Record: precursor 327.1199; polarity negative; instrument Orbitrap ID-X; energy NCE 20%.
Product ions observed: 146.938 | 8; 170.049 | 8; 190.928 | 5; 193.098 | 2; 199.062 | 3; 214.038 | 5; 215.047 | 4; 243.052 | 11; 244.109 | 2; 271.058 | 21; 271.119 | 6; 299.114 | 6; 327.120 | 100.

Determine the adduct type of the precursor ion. [M-H]-. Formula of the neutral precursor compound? C15H16N6O3. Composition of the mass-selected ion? C15H15N6O3-. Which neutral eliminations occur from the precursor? C4H8 (butene) to 271.058. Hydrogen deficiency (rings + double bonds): 11. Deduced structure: CC(C)(C)OC(=O)c1ccc(-n2[nH]cc(-n3ccnn3)c2=O)nc1. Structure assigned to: IOX4.
